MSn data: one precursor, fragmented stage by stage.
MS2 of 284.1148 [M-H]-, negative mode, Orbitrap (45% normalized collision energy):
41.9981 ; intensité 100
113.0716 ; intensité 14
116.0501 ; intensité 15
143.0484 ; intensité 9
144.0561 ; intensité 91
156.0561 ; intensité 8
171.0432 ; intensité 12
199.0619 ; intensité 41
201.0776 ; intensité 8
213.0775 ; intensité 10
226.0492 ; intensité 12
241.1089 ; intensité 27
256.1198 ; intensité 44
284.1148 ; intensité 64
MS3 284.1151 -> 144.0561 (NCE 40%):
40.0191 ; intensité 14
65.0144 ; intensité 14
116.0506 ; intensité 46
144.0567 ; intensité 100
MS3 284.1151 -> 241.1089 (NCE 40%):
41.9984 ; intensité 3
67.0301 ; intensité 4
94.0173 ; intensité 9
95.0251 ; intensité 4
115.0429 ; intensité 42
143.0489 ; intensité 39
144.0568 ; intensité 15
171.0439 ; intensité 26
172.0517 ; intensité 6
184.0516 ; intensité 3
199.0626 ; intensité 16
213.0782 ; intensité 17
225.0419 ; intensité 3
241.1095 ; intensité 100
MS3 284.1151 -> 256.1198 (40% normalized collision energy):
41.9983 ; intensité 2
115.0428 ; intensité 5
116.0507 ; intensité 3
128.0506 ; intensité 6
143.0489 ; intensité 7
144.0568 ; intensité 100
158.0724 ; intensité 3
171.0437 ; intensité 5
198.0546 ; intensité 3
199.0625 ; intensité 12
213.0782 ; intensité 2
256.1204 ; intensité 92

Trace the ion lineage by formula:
C14H14N5O2- -(C6H8N2O2)-> C8H6N3-
C14H14N5O2- -(CHNO)-> C13H13N4O-
C14H14N5O2- -(CO)-> C13H14N5O-
Formula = C14H15N5O2
Smiles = C1(=O)CN(C(=O)c2cn[nH]c2-c2ccncc2)CCCN1
